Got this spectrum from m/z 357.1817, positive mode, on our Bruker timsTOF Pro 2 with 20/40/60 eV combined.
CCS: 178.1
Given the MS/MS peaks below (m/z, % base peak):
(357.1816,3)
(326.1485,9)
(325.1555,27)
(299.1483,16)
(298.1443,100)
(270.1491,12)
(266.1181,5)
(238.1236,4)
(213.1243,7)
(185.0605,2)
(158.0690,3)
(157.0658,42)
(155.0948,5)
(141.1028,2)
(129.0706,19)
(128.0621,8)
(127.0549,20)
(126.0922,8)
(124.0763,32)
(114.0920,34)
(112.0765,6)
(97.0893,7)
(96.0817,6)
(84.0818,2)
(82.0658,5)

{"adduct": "[M+H]+", "formula": "C20H24N2O4", "smiles": "CNC(=O)C1(COC)CCCN1C(=O)COc1cccc2ccccc12"}
